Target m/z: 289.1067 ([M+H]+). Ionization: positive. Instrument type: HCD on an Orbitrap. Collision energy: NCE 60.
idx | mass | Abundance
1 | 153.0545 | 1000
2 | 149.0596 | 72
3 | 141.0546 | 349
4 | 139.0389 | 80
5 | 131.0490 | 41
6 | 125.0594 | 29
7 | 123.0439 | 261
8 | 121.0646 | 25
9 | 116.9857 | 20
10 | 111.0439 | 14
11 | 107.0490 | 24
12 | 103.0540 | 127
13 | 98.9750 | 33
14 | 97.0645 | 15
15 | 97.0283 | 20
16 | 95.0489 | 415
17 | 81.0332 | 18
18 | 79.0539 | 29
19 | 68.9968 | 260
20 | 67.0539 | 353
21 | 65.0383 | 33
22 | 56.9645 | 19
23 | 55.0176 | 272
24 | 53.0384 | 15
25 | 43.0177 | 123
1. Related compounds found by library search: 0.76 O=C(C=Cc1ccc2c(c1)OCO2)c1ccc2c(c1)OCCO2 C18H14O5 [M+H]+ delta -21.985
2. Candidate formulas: C16H16O5 (-1.2 ppm), C12H12F4N4 (-1.3 ppm), C7H18FN4O5P (-1.6 ppm), C17H17FOS (+3.5 ppm), C10H22Cl2N2O3 (-4.6 ppm); 21 CHNOPSFCl formulas within 5 ppm
3. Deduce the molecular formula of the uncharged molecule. C16H16O5
4. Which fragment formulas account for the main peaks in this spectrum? 153.0545 C8H9O3+; 141.0546 C7H9O3+; 95.0489 C6H7O+; 67.0539 C5H7+; 55.0176 C3H3O+
5. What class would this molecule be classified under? Phenylpropanoids and polyketides / Linear 1,3-diarylpropanoids
6. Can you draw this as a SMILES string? COc1cc(O)cc(O)c1CCC(=O)c1ccc(O)cc1
7. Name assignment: Loureirin D
